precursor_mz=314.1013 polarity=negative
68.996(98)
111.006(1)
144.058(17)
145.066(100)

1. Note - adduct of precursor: [M-H]-
2. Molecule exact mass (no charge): 315.1082
3. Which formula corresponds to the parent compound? C15H16F3NO3
4. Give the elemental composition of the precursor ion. C15H15F3NO3-
5. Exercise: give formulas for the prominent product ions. 145.066 C10H9O-; 144.058 C10H8O-; 68.996 CF3-
6. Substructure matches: amide, alcohol, benzene ring, furan, trifluoromethyl
7. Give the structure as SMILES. Cc1cc2cc(C(=O)NCCC(O)C(F)(F)F)oc2cc1C
8. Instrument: Bruker timsTOF Pro 2
9. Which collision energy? 60 eV
10. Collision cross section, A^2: 175.4
